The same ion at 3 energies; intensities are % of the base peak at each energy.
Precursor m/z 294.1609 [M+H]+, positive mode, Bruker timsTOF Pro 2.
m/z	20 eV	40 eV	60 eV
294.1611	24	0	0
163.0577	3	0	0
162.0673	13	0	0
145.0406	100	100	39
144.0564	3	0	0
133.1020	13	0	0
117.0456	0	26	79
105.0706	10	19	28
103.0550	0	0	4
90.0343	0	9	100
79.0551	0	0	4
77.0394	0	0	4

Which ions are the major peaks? 162.0673 C8H8N3O+, 145.0406 C8H5N2O+, 133.1020 C10H13+, 117.0456 C7H5N2+, 105.0706 C8H9+
Molecular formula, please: C18H19N3O
Output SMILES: Cc1ccccc1CC(C)NC(=O)c1cccc2cn[nH]c12
